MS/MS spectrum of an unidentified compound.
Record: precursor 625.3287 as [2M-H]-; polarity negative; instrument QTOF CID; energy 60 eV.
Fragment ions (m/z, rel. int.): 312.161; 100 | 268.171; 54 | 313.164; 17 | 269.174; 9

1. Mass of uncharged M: 313.1678
2. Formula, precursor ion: C38H45N2O6-
3. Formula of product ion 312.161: C19H22NO3-
4. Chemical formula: C19H23NO3
5. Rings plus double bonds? 9
6. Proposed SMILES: O=C(O)c1cccc(CC(=O)N2CC3CC4CC(C3)CC2C4)c1
